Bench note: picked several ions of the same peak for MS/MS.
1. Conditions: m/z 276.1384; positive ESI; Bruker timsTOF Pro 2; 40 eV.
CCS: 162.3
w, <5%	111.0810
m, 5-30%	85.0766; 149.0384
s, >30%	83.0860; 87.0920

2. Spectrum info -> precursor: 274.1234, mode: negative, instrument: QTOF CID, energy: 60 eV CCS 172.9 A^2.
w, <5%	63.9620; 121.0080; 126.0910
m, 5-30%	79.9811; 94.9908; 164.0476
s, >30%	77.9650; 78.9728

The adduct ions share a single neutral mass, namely 275.1311 from 276.1384 as [M+H]+, 275.1307 from 274.1234 as [M-H]-.
formula	C11H21N3O3S
fragments	from the [M+H]+ precursor, 149.0384 C4H9N2O2S+, 87.0920 C4H11N2+, 85.0766 C4H9N2+, 83.0860 C6H11+
smiles	NS(=O)(=O)N1CCN(C(=O)CC2CCCC2)CC1
